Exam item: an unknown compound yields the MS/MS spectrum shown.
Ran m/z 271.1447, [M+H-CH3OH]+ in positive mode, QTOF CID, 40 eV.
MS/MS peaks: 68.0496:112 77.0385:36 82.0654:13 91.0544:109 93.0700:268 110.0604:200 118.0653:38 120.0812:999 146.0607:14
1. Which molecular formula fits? C17H22N2O3
2. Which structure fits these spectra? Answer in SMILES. COCc1ccccc1CNC(=O)CCc1c(C)noc1C
3. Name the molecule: 3-(3,5-dimethyl-1,2-oxazol-4-yl)-N-{[2-(methoxymethyl)phenyl]methyl}propanamide
